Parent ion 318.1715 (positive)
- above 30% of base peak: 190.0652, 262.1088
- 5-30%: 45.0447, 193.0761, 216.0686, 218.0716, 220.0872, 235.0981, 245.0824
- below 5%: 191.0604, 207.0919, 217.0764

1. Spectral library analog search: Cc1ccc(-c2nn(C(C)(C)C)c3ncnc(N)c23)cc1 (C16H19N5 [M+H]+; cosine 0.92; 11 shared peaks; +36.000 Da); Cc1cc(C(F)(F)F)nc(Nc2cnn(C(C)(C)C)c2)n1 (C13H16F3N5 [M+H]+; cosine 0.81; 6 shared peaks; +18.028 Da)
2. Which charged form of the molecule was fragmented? [M+H]+
3. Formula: C19H19N5
4. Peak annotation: 262.1088 C15H12N5+, 245.0824 C15H9N4+
5. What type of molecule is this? Benzenoids > Naphthalenes
6. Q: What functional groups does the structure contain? benzene ring, pyrazole, pyrimidine
7. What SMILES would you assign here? CC(C)(C)n1nc(-c2cccc3ccccc23)c2c(N)ncnc21
8. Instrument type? Orbitrap ID-X
9. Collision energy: NCE 60%
